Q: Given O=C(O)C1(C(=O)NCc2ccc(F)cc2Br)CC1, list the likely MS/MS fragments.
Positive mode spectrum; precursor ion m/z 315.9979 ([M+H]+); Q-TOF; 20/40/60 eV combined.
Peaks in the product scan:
107.030 = 9 C7H4F+
108.038 = 18 C7H5F+
186.956 = 100 C7H5BrF+
